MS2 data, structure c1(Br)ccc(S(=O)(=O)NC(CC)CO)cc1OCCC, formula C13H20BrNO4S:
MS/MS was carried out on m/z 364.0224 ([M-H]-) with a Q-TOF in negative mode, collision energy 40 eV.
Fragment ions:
above 30% of base peak at m/z 78.9192 [Br-] / 233.8990.
5-30% at m/z 169.9369 [C6H3BrO-] / 170.9436 [C6H4BrO-] / 185.9313 / 289.9497 [C9H9BrNO3S-] / 291.9660 [C9H11BrNO3S-].
below 5% at m/z 77.9660 [NO2S-] / 242.0476 [C10H12NO4S-] / 291.9543 / 291.9627 / 364.0252.
CCS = 176.9
